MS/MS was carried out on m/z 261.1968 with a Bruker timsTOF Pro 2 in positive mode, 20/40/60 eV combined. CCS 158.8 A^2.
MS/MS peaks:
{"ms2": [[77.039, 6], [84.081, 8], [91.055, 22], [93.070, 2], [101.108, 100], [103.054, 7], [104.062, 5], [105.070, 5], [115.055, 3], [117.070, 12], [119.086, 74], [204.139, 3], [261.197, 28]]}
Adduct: [M+H]+
Formula: C16H24N2O
Smiles: Cc1ccccc1C(C)CC(=O)N1CCNCC1C
